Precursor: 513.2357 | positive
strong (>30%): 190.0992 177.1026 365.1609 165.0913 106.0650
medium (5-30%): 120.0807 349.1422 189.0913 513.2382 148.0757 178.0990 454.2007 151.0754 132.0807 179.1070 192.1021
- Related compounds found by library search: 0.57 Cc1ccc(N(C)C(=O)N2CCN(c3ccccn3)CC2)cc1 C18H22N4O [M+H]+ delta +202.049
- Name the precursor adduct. [M+H]+
- Possible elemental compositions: C29H31F3N2O3 (-0.5 ppm), C21H42Cl2N6S2 (-1.0 ppm), C18H40Cl2F2N6O2S (+1.1 ppm), C19H32N10O5S (+1.2 ppm); 153 CHNOPSFCl formulas within 5 ppm
- Which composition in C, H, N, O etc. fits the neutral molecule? C29H31F3N2O3
- What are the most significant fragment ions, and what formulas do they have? 365.1609 C20H22F3NO2+; 349.1422 C20H20F3O2+; 190.0992 C12H14O2+; 189.0913 C12H13O2+; 177.1026 C10H13N2O+; 165.0913 C10H13O2+; 120.0807 C8H10N+; 106.0650 C7H8N+
- To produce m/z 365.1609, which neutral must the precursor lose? C9H10NO
- Please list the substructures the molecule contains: amide, methoxy, tertiary amine, benzene ring, trifluoromethyl
- Assigned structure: c1(OC)cc2c(cc1OC)CCN(C(C(=O)NC)c1ccccc1)C2CCc1ccc(C(F)(F)F)cc1
- Give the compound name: Almorexant
- Instrument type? Orbitrap ID-X
- Energy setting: NCE 30
